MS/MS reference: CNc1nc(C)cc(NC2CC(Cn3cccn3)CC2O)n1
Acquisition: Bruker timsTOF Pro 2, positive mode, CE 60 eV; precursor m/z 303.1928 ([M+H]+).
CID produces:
95.0612 | 999; 139.0988 | 906; 122.0722 | 826; 77.0398 | 801; 83.0614 | 515; 81.0457 | 512; 123.0798 | 359; 79.0554 | 335; 151.0988 | 245; 189.1143 | 204; 109.0658 | 197; 175.0986 | 144
Collision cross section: 173.4
